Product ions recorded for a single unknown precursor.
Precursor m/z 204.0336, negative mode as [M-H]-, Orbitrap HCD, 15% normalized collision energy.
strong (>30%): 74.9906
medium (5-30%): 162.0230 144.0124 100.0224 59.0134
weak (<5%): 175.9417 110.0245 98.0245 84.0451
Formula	C7H11NO4S
Smiles	C(SC(C)=O)C(NC(C)=O)C(=O)O
Name	Dacisteine
